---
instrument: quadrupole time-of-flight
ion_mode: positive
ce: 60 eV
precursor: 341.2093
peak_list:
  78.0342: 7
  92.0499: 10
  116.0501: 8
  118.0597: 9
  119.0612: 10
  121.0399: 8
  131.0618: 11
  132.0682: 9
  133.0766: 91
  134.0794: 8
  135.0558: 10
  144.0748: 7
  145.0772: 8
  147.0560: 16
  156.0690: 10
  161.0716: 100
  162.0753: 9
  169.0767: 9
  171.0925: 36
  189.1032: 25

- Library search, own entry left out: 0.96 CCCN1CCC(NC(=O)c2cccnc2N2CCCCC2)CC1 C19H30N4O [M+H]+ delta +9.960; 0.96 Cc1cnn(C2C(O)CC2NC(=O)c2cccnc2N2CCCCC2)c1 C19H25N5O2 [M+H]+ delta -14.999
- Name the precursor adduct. [M+H]+
- Monoisotopic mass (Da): 340.2012
- Formula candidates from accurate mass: C18H24N6O (+2.5 ppm), C18H32N2S2 (+3.9 ppm), C20H30F2S (-4.7 ppm), C22H28O3 (-5.4 ppm), C20H33ClS (+8.4 ppm); 33 CHNOPSFCl formulas within 10 ppm
- Which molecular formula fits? C18H24N6O
- For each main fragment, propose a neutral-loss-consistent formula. 189.1032 C11H13N2O+, 171.0925 C11H11N2+, 161.0716 C9H9N2O+, 156.0690 C10H8N2+, 147.0560 C8H7N2O+, 133.0766 C8H9N2+, 131.0618 C8H7N2+, 119.0612 C7H7N2+
- Candidate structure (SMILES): n1(C2CCCN(C(=O)c3cccnc3N3CCCCC3)C2)ccnn1
